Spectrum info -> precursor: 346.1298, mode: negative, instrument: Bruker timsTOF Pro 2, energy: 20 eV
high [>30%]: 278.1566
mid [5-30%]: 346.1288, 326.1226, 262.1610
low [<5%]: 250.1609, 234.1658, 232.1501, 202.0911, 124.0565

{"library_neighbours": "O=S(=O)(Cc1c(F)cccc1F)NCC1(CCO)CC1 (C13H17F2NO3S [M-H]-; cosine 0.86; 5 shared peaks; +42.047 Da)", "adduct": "[M-H]-", "formula": "C16H23F2NO3S", "fragments": "326.1226 C16H21FNO3S-", "rdbe": "5", "smiles": "O=S(=O)(Cc1c(F)cccc1F)NCC1(CCO)CCCCC1"}
